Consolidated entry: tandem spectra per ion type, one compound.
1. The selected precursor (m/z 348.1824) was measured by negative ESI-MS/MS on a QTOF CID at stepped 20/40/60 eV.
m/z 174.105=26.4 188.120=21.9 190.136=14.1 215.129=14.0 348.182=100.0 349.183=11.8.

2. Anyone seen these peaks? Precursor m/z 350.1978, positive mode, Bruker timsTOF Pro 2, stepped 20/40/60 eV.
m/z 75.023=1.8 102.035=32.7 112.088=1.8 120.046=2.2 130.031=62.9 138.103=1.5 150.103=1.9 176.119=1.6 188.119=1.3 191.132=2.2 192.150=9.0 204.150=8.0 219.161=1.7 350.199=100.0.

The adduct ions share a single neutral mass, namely 349.1897 from 348.1824 as [M-H]-; 349.1905 from 350.1978 as [M+H]+.
formula: C20H23N5O
fragments: from the [M+H]+ precursor, 204.150 C12H18N3+; 192.150 C11H18N3+; 130.031 C8H4NO+; 102.035 C7H4N+
smiles: O=C(c1ccc(C#N)cc1)N1CC(c2nc(C(C)C)n[nH]2)C(C2CC2)C1
name: 4-[(3R,4R)-3-cyclopropyl-4-[3-(propan-2-yl)-1H-1,2,4-triazol-5-yl]pyrrolidine-1-carbonyl]benzonitrile
